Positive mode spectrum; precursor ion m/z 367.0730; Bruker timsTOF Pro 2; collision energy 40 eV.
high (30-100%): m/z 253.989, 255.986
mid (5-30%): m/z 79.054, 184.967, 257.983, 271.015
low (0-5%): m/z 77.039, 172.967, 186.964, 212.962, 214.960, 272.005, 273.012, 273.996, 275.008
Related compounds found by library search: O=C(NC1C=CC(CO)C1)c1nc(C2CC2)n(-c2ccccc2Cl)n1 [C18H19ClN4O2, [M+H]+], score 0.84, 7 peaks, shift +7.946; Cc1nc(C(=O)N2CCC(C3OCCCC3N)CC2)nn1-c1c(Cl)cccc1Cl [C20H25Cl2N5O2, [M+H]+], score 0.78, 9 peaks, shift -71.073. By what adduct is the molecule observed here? [M+H]+. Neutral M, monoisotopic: 366.0650. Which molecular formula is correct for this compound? C16H16Cl2N4O2. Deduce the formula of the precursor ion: C16H17Cl2N4O2+. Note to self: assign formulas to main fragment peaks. 271.015 C10H9Cl2N4O+, 253.989 C10H6Cl2N3O+, 79.054 C6H7+, 77.039 C6H5+. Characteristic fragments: 77.039 = phenyl. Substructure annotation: amide, alcohol, benzene ring, aryl chloride. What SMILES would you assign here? n1c(C(=O)NC2C=CC(CO)C2)nc(C)n1-c1c(Cl)cccc1Cl.
